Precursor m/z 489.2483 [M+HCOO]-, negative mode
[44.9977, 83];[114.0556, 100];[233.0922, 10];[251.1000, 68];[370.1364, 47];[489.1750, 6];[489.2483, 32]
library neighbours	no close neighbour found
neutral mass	444.2512
candidate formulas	C18H40N2O8S (-1.0 ppm), C26H36O6 (-2.5 ppm), C22H32F4N4O (-2.5 ppm); 52 CHNOPSFCl formulas within 5 ppm
formula	C26H36O6
fragments	44.9977 CHO2-
class	Steroids and steroid derivatives / Steroid lactones
smiles	CC(=O)OC1CC2(O)C3CCC4CC(O)CCC4(C)C3CCC2(C)C1c1ccc(=O)oc1
name	Bufotalin
main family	Bufonidae
instrument	Orbitrap ID-X
collision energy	NCE 15/20/60 merged
